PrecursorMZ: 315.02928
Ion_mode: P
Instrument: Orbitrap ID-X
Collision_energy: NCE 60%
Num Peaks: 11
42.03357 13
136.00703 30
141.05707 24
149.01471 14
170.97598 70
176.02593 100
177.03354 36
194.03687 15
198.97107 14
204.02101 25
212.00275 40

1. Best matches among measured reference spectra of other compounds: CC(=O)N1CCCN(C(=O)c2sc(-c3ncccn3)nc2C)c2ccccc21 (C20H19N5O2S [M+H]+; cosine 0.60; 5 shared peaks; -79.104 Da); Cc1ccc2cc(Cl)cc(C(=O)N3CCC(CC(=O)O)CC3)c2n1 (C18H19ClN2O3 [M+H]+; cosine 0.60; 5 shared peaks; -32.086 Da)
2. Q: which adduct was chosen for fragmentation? [M+H]+
3. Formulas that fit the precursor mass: C7H13ClF2O9 (+1.2 ppm), C9H10ClF3N4OS (+1.3 ppm), C13H12Cl2N2O3 (-1.6 ppm), C13H7N4O4P (+4.8 ppm), C10H12ClFO8 (+4.9 ppm); 46 CHNOPSFCl formulas within 5 ppm
4. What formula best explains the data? C13H12Cl2N2O3
5. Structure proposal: COC(=O)C1=C(C)NC(=O)NC1c1c(Cl)cccc1Cl
